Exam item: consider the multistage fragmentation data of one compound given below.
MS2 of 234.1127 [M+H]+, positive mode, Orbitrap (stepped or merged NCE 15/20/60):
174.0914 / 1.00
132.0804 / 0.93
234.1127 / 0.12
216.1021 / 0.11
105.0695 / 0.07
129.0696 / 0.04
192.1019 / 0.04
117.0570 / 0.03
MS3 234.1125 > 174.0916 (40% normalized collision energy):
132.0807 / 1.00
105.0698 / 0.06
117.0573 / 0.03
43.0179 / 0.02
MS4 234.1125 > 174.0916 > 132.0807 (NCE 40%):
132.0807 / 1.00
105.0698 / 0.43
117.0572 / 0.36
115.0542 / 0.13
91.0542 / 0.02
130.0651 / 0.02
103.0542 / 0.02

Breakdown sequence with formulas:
C13H16NO3+ -(C2H4O2)-> C11H12NO+ -(C2H2O)-> C9H10N+
formula	C13H15NO3
class	Tetrahydroisoquinolines
smiles	CC(=O)N1CCc2ccccc2C1CC(=O)O
